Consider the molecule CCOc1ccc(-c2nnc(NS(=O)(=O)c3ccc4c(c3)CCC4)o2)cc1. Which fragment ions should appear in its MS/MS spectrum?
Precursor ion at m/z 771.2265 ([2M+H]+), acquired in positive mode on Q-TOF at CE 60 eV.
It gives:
+++ above 30% of base peak: 117.0708 [C9H9+] 145.0747 [C9H9N2+] 205.0851
